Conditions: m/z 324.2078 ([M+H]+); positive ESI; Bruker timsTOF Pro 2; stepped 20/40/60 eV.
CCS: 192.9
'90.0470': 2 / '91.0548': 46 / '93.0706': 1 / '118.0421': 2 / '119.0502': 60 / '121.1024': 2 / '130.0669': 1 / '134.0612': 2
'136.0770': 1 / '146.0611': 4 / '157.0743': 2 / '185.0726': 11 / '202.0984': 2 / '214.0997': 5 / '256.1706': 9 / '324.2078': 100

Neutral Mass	323.1998
Candidate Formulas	C20H25N3O (+2.4 ppm), C15H31FNO3P (-6.3 ppm), C15H25F4N3 (+6.4 ppm), C14H30ClN3O3 (+9.1 ppm); 16 CHNOPSFCl formulas within 10 ppm
Formula	C20H25N3O
Rdbe	10
Groups	amide, benzene ring, imidazole
Smiles	CC(C)C1N(C(=O)c2cccc(Cn3ccnc3)c2)CC12CCC2
Name	2-{3-[(1H-imidazol-1-yl)methyl]benzoyl}-1-(propan-2-yl)-2-azaspiro[3.3]heptane
